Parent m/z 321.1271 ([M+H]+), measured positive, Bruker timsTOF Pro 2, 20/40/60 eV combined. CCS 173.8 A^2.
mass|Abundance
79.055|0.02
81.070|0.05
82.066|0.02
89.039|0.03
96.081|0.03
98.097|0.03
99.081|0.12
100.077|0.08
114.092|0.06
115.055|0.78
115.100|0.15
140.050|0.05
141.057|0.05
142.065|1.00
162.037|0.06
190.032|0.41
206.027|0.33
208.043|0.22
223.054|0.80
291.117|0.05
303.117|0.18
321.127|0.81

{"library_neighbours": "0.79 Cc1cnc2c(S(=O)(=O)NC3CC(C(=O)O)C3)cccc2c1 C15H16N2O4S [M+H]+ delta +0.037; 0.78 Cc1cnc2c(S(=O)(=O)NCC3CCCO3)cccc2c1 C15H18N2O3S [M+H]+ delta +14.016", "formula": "C16H20N2O3S", "fragments": "223.054 C10H11N2O2S+; 208.043 C10H10NO2S+; 206.027 C10H8NO2S+; 190.032 C10H8NOS+; 142.065 C10H8N+", "smiles": "Cc1cnc2c(S(=O)(=O)NC3CCOC3(C)C)cccc2c1", "name": "N-(2,2-dimethyloxolan-3-yl)-3-methylquinoline-8-sulfonamide"}
